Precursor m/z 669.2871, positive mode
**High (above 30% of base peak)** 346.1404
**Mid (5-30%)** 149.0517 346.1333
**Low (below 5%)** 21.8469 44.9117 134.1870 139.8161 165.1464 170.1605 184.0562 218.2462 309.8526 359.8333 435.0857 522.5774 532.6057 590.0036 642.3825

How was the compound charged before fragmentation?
[2M+Na]+
Neutral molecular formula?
C15H21N3O5
Which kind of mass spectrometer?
Bruker timsTOF Pro 2
Energy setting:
60 eV
Collision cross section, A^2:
232.6
